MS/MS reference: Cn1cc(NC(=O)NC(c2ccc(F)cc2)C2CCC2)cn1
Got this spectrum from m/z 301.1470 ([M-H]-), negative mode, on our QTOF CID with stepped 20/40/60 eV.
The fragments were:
high (over 30%): 80.0515,96.0574,176.0522 [C10H7FNO-],204.0832 [C12H11FNO-]
mid (5 to 30%): 81.0345,95.0302 [C6H4F-],301.1480 [C16H18FN4O-]
CCS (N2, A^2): 179.0
